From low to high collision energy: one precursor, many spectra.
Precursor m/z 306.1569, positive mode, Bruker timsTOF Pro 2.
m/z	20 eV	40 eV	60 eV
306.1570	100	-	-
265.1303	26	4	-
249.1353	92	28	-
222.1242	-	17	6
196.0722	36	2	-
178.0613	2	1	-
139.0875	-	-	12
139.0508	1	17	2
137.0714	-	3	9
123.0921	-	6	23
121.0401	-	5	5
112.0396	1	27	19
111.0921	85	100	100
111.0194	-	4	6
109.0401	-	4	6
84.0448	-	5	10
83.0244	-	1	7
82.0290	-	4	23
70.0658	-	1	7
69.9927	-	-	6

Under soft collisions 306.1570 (C14H20N5O3+) leads; under hard collisions 111.0921 (C6H11N2+) leads.
{"adduct": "[M+H]+", "fragments": "222.1242 C11H16N3O2+; 196.0722 C8H10N3O3+; 139.0875 C7H11N2O+; 139.0508 C6H7N2O2+; 123.0921 C7H11N2+; 112.0396 C5H6NO2+; 111.0921 C6H11N2+; 82.0290 C4H4NO+", "formula": "C14H19N5O3", "smiles": "Cc1nonc1C(=O)NC1CCOC1c1c(C)nn(C)c1C"}
